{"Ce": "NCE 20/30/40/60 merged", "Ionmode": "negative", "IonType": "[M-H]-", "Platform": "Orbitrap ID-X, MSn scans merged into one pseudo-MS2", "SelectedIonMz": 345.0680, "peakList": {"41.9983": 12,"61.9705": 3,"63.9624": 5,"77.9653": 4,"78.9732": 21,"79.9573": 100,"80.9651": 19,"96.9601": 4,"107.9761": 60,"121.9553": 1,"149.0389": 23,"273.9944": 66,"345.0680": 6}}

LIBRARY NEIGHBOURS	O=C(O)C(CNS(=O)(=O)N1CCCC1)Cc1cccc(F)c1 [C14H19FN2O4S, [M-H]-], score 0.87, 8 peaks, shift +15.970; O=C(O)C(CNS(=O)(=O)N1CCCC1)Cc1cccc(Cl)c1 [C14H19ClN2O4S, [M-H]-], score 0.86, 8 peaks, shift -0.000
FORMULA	C14H19ClN2O4S
PRECURSOR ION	C14H18ClN2O4S-
SMILES	O=C(O)C(CNS(=O)(=O)N1CCCC1)Cc1ccc(Cl)cc1
